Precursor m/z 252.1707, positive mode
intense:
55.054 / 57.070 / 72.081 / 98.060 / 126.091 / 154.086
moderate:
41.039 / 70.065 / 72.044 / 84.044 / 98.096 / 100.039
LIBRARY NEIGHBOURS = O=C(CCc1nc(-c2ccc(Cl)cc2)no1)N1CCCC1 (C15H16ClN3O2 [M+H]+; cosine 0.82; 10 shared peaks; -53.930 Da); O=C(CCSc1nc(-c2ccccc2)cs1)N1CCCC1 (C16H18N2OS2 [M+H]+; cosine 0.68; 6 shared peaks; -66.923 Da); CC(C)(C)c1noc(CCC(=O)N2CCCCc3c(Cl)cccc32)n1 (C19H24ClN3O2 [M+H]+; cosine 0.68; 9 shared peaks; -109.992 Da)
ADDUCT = [M+H]+
FORMULA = C13H21N3O2
SMILES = CC(C)(C)c1noc(CCC(=O)N2CCCC2)n1
INSTRUMENT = Orbitrap ID-X
COLLISION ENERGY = NCE 60
